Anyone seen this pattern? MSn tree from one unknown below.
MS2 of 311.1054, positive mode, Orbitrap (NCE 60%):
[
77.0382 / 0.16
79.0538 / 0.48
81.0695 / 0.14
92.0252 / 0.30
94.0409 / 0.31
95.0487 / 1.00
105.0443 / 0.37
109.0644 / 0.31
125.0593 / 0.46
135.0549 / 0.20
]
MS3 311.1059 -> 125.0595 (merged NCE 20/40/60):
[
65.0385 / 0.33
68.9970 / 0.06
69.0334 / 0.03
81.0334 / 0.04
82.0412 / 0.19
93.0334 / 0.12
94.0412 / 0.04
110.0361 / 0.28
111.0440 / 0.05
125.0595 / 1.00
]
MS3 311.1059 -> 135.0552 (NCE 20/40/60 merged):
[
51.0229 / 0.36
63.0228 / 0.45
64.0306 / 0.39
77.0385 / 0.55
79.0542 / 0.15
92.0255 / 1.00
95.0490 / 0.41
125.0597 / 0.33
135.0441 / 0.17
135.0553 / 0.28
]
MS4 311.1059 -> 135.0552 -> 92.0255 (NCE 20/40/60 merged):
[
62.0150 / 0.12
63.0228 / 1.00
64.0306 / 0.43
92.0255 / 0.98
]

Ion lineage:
C14H19N2O4S+ -(C7H10N2O2S)-> C7H9O2+
Which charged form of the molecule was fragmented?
[M+H]+
Molecular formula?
C14H18N2O4S
Q: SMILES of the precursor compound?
CCCc1nccn1S(=O)(=O)c1cc(OC)ccc1OC
Name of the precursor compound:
1-(2,5-Dimethoxy-benzenesulfonyl)-2-propyl-1H-imidazole
